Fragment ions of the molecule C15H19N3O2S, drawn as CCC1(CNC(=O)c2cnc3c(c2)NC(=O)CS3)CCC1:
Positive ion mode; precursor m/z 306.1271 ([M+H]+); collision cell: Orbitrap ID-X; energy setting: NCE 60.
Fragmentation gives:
55.054 283
125.016 84
137.016 91
139.032 698
153.011 125
165.011 119
166.019 196
167.027 179
182.038 999
183.022 109
193.006 146
195.022 262
210.033 365
221.025 91
250.101 111
278.096 196
